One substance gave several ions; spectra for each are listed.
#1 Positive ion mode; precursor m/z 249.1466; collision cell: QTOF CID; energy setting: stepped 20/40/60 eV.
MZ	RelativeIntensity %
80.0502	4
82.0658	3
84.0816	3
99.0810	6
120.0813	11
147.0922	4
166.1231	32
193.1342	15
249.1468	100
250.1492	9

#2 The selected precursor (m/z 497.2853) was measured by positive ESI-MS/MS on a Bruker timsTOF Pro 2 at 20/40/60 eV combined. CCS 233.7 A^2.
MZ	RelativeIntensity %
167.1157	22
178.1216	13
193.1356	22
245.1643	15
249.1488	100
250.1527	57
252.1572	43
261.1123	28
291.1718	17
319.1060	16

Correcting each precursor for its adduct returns 248.1393 from 249.1466 as [M+H]+; 248.1390 from 497.2853 as [2M+H]+.
Formula: C11H16N6O
Fragments: from the [M+H]+ precursor, 99.0810 C6H11O+; 84.0816 C5H10N+; 80.0502 C5H6N+
Smiles: C(C)OCC1CCN(c2ccc3nnnn3n2)C1
